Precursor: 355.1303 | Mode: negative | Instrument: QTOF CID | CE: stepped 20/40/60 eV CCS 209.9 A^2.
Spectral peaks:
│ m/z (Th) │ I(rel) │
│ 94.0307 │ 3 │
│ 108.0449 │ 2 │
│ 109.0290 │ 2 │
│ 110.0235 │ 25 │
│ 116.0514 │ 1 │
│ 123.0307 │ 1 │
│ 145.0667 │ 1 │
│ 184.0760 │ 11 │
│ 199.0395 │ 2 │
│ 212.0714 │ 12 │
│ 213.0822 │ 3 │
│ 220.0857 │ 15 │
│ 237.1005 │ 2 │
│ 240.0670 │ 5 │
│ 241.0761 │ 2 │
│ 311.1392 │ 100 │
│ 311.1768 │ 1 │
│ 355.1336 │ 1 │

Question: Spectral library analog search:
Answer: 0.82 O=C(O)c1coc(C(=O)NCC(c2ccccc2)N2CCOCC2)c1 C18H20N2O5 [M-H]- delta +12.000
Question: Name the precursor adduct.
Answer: [M-H]-
Question: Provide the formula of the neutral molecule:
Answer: C19H20N2O5
Question: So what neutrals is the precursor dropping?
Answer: CO2 (carbon dioxide) to 311.1392
Question: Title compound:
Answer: 5-{[1-oxo-3-phenyl-1-(pyrrolidin-1-yl)propan-2-yl]carbamoyl}furan-3-carboxylic acid
Question: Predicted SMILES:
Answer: O=C(O)c1coc(C(=O)NC(Cc2ccccc2)C(=O)N2CCCC2)c1
